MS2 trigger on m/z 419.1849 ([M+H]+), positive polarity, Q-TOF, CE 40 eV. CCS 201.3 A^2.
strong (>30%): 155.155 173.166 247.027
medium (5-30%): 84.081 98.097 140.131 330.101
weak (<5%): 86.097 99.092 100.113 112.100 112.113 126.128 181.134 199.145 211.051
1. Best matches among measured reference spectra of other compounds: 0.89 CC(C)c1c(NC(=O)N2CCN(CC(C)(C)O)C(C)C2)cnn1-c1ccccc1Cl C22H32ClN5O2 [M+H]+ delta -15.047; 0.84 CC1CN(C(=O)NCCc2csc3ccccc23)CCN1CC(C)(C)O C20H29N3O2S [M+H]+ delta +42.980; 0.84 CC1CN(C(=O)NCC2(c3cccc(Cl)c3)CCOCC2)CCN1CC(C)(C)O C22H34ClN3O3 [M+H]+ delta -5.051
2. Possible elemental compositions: C15H30F3N4O2PS (-0.7 ppm), C21H27ClN4O3 (+1.1 ppm), C19H28F6OS (+2.7 ppm), C12H28F2N8O2S2 (+7.5 ppm), C21H24F2N4O3 (-9.6 ppm); 151 CHNOPSFCl formulas within 10 ppm
3. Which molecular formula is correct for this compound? C21H27ClN4O3
4. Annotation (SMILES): CC1CN(C(=O)Nc2ccnc(Oc3ccccc3Cl)c2)CCN1CC(C)(C)O
